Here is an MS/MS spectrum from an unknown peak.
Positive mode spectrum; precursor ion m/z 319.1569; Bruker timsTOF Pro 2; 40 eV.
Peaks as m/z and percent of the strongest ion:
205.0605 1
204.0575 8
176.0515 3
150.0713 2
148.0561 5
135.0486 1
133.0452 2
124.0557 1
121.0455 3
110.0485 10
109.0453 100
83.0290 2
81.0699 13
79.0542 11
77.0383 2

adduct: [M+H]+
neutral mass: 318.1492
fragments: 204.0575 C10H7FN3O+; 109.0453 C7H6F+; 81.0699 C6H9+; 79.0542 C6H7+
formula: C16H19FN4O2
smiles: O=C(NC1(CCO)CCC1)c1cn(Cc2cccc(F)c2)nn1
